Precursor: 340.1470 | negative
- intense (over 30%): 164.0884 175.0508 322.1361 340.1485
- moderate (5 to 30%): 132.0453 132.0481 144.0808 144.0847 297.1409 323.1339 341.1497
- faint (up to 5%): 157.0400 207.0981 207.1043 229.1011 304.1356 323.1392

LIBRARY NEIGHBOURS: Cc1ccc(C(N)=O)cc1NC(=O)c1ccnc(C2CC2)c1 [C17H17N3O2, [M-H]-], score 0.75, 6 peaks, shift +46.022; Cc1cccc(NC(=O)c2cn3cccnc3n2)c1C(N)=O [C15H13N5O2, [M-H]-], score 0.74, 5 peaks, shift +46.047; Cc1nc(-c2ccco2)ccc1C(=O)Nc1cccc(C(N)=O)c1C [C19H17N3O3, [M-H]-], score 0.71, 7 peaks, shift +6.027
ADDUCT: [M-H]-
FORMULA: C19H20FN3O2
FRAGMENTS: 322.1361 C19H17FN3O-, 297.1409 C18H18FN2O-, 175.0508 C9H7N2O2-, 164.0884 C10H11FN-, 144.0808 C10H10N-
NEUTRAL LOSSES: H2O (water) to 322.1361; CHNO (isocyanic acid) to 297.1409
GROUPS: amide, aniline nitrogen, benzene ring, pyrrolidine, aryl fluoride
SMILES: Cc1c(NC(=O)c2ccc(N3CCCC3)c(F)c2)cccc1C(N)=O
INSTRUMENT: Bruker timsTOF Pro 2
COLLISION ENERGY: 40 eV
CCS: 191.2
